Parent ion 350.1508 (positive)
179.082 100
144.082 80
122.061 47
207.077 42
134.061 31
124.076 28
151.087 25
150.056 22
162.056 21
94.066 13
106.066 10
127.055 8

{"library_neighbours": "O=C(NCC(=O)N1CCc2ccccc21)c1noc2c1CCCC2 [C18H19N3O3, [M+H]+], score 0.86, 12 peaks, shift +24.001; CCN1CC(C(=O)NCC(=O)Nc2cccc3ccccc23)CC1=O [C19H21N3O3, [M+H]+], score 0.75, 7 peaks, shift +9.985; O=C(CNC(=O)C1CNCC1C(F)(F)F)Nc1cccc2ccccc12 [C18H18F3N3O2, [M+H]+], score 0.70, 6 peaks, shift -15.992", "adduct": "[M+H]+", "formula": "C20H19N3O3", "smiles": "O=C(CNC(=O)c1noc2c1CCCC2)Nc1cccc2ccccc12", "instrument": "Bruker timsTOF Pro 2", "collision_energy": "20/40/60 eV combined", "ccs": "187.3"}
